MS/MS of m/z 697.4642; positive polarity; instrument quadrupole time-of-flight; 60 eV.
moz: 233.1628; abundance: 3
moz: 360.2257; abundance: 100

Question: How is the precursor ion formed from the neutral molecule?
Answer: [2M+Na]+
Question: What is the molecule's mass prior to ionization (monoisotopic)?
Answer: 337.2365
Question: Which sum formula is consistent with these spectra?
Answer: C18H31N3O3
Question: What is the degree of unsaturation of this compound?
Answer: 5
Question: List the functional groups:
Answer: amide, urea
Question: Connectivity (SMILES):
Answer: O=C(CC1CCCC1)N1CCCN(C(=O)NCC2CCCO2)CC1
